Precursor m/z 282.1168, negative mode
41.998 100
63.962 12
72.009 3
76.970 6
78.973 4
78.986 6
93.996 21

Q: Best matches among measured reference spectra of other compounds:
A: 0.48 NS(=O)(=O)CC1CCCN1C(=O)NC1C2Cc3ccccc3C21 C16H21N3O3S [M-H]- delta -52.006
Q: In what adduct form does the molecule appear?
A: [M-H]-
Q: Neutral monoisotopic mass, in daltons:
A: 283.1242
Q: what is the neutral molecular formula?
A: C14H21NO3S
Q: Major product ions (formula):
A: 93.996 CH4NO2S-; 78.986 CH3O2S-; 76.970 CHO2S-; 63.962 O2S-; 41.998 CNO-
Q: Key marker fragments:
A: 41.998 = cyanate
Q: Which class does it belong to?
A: Monoterpenoids
Q: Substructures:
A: amide; sulfonamide; benzene ring
Q: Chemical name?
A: reparixin
Q: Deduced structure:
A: CC(C)Cc1ccc(C(C)C(=O)NS(C)(=O)=O)cc1
Q: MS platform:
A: Orbitrap ID-X
Q: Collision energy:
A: NCE 60%
